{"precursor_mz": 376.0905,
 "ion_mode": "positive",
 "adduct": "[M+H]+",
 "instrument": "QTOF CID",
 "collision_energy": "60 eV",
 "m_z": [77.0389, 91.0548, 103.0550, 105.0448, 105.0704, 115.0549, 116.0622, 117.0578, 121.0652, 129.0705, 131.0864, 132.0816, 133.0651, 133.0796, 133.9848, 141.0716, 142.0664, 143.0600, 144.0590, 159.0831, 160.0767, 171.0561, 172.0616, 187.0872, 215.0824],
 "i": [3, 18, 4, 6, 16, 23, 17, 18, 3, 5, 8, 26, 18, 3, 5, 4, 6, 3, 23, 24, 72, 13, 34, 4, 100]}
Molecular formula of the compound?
C16H17N5O2S2
Which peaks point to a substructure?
77.0389 = phenyl
rdbe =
11
Structural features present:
amide; phenol; thioether; benzene ring; pyrazole
2D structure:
CCSc1nnc(NC(=O)c2cc(-c3ccc(C)c(C)c3O)n[nH]2)s1
